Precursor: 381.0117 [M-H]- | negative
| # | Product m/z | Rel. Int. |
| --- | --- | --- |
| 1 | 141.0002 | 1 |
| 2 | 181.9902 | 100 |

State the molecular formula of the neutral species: C16H12ClFN2O4S
Deduced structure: CC(C(=O)Nc1ccc(F)c(Cl)c1)N1C(=O)c2ccccc2S1(=O)=O
Which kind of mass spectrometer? Orbitrap ID-X
CE: NCE 20%
